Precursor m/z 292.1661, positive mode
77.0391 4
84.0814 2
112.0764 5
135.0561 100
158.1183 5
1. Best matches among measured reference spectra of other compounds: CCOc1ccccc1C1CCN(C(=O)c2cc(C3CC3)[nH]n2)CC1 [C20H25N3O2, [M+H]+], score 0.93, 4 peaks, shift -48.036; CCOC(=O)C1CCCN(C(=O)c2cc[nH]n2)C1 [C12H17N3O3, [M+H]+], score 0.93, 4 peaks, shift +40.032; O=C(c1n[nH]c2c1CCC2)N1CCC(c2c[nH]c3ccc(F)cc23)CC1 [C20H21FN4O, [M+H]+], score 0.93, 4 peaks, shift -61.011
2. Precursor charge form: [M+H]+
3. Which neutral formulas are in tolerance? C15H21N3O3 (+1.8 ppm), C13H26NO4P (-3.9 ppm), C9H22N7O2P (+5.4 ppm), C15H24ClF2N (+7.9 ppm); 14 CHNOPSFCl formulas within 10 ppm
4. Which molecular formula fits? C15H21N3O3
5. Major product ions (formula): 158.1183 C8H16NO2+; 135.0561 C7H7N2O+; 112.0764 C6H10NO+
6. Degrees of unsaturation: 7
7. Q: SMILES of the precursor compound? CCOC(=O)C1CCN(C(=O)c2n[nH]c3c2CCC3)CC1
8. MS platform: Bruker timsTOF Pro 2
9. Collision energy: 40 eV
10. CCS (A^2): 169.6
